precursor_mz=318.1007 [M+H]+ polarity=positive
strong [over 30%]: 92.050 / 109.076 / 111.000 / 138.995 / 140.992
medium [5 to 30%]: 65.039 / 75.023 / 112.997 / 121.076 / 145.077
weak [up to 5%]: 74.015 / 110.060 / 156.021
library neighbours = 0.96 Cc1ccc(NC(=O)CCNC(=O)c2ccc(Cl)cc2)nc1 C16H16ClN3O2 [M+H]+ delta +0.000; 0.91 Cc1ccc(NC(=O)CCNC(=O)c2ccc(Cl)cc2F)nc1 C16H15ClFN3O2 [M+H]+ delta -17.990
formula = C16H16ClN3O2
fragments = 145.077 C9H9N2+, 138.995 C7H4ClO+, 121.076 C7H9N2+, 111.000 C6H4Cl+, 109.076 C6H9N2+, 92.050 C6H6N+, 75.023 C6H3+, 74.015 C6H2+
rdbe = 10
smiles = Cc1ccc(NC(=O)CCNC(=O)c2ccccc2Cl)nc1
instrument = Bruker timsTOF Pro 2
collision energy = 60 eV
ccs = 172.9
